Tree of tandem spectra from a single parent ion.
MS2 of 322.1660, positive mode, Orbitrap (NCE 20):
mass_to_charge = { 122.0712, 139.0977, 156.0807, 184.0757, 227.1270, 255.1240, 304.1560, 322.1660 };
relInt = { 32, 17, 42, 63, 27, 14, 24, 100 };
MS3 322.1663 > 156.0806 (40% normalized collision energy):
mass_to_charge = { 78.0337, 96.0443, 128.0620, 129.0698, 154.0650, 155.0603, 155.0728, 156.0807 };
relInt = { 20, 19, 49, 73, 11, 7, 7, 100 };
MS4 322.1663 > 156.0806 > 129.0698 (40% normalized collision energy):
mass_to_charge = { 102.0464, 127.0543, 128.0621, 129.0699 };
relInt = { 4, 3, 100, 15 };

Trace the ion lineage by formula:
C18H20N5O+ -(C7H10N4O)-> C11H10N+ -(CHN)-> C10H9+
Adduct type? [M+H]+. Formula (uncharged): C18H19N5O. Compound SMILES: O=C(NCCNc1ncccn1)C(c1ccccc1)n1cccc1.
